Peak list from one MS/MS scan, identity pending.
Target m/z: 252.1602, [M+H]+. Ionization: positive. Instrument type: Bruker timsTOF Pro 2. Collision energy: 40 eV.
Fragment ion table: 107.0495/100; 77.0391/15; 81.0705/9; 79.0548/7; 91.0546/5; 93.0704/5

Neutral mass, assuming [M+H]+: 252.1602 - 1.0073 = 251.1529 Da.
formula_candidates=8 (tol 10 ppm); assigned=C14H21NO3; error=+3.1 ppm; rdbe=5
Candidate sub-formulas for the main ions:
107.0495 C7H7O+, loss of C7H15NO2; hydroxybenzyl
93.0704 C7H9+, loss of C7H13NO3
91.0546 C7H7+, loss of C7H15NO3; benzyl/tropylium
81.0705 C6H9+, loss of C8H13NO3
79.0548 C6H7+, loss of C8H15NO3
77.0391 C6H5+, loss of C8H17NO3; phenyl
Which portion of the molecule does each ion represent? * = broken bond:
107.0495 *Cc1ccc(O)cc1
93.0704 *Cc1ccc(*)cc1
91.0546 *Cc1ccc(*)cc1
79.0548 *c1ccc(*)cc1
Correct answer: O1CCC(CCO)(NCc2ccc(O)cc2)CC1 with formula C14H21NO3
